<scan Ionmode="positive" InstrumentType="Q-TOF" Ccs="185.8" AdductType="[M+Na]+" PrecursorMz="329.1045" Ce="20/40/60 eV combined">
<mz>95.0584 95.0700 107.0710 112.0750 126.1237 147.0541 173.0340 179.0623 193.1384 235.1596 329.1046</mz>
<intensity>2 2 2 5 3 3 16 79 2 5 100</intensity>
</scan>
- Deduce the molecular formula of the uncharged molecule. C14H18N4O2S
- In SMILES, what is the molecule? CCc1cnc(CCNC(=O)Nc2ccc(OC)nc2)s1
